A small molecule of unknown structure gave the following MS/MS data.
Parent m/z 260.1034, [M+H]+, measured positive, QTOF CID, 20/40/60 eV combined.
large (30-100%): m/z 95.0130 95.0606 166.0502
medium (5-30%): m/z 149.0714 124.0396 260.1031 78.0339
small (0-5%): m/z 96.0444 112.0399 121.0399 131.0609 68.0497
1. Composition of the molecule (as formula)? C13H13N3O3
2. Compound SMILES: O=C(CCNC(=O)c1ccoc1)Nc1cccnc1
3. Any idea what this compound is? 3-[(furan-3-yl)formamido]-N-(pyridin-3-yl)propanamide
